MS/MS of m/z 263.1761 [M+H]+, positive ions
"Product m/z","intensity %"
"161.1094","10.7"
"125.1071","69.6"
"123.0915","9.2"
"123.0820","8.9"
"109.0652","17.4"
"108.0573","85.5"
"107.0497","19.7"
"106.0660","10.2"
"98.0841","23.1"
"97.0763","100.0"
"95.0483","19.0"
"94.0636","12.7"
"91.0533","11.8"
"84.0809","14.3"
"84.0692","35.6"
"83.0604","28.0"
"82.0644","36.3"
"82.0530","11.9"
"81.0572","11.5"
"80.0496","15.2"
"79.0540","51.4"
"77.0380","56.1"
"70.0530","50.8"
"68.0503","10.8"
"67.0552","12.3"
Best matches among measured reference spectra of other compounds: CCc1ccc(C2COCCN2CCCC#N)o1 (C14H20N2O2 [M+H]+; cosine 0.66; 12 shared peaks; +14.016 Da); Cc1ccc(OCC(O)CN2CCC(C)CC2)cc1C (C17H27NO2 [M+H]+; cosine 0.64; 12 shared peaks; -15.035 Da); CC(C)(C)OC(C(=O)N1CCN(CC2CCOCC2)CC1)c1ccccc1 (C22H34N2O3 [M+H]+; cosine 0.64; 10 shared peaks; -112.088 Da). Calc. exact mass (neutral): 262.1681. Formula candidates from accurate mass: C8H22N8S (0.0 ppm), C15H22N2O2 (+2.7 ppm), C8H19FN8O (+8.5 ppm); 7 CHNOPSFCl formulas within 10 ppm. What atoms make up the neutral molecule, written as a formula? C15H22N2O2. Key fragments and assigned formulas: 125.1071 C7H13N2+; 108.0573 C7H8O+; 97.0763 C5H9N2+; 79.0540 C6H7+; 77.0380 C6H5+. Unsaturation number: 6. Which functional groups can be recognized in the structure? tertiary amine; nitrile; morpholine; furan. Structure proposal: CCc1ccc(C2COCCN2CCCCC#N)o1. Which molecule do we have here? 5-[3-(5-ethylfuran-2-yl)morpholin-4-yl]pentanenitrile. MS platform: Bruker timsTOF Pro 2. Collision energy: 60 eV. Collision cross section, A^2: 160.4.
